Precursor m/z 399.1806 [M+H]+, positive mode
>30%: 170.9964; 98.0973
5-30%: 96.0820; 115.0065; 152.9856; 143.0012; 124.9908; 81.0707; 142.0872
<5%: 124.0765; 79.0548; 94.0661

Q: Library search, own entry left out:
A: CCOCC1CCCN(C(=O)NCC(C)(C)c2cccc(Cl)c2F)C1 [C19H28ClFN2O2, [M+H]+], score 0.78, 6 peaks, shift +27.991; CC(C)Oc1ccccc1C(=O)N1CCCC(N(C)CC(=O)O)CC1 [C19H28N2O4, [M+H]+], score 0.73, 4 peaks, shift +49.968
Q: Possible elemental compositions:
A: C18H27ClN4O4 (+3.1 ppm), C12H26N6O9 (-7.0 ppm), C17H24F2N6OS (+8.3 ppm), C18H30ClF3N2S (-9.3 ppm); 108 CHNOPSFCl formulas within 10 ppm
Q: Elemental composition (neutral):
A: C18H27ClN4O4
Q: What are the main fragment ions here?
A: 170.9964 C6H4ClN2O2+, 152.9856 C6H2ClN2O+, 143.0012 C5H4ClN2O+, 124.9908 C5H2ClN2+, 115.0065 C4H4ClN2+, 98.0973 C6H12N+, 96.0820 C6H10N+, 81.0707 C6H9+
Q: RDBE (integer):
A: 7
Q: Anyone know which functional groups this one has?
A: carboxylic acid, tertiary amine, urea, pyridine, aryl chloride
Q: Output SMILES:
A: C(=O)(Nc1cc(Cl)cnc1OC(C)C)N1CCCC(N(C)CC(=O)O)CC1
Q: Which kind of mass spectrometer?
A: Bruker timsTOF Pro 2
Q: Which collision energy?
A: 60 eV
Q: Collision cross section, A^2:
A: 194.3
